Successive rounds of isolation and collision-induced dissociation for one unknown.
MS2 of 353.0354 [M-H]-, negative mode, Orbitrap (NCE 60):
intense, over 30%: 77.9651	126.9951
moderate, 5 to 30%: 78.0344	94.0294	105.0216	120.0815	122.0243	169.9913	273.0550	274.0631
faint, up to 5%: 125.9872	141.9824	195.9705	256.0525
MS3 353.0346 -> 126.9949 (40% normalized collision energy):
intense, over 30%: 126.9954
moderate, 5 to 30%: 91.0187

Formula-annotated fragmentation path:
C15H14ClN2O4S- -(C9H10N2O3S)-> C6H4ClO-
{"formula": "C15H15ClN2O4S", "smiles": "Cc1cccc(C)c1NC(=O)c1cc(S(N)(=O)=O)c(Cl)cc1O", "name": "Xipamide"}
